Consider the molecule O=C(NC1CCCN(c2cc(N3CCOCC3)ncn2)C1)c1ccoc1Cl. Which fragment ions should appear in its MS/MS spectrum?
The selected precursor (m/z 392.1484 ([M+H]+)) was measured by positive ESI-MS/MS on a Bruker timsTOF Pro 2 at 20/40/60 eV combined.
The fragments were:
high [above 30% of base peak]: 247.156 [C13H19N4O+] 392.149 [C18H23ClN5O3+]
mid [5-30%]: 128.974 [C5H2ClO2+] 193.109 [C9H13N4O+] 219.125 [C11H15N4O+]
low [below 5%]: 137.071 212.048 [C10H11ClNO2+]
